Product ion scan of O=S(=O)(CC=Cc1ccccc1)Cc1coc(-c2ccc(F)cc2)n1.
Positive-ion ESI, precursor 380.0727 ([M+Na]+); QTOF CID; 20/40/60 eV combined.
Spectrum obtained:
# >30%
115.055 [C9H7+], 117.070 [C9H9+], 380.071 [C19H16FNNaO3S+]
# 5-30%
91.055 [C7H7+], 199.041
Ion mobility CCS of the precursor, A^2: 189.7
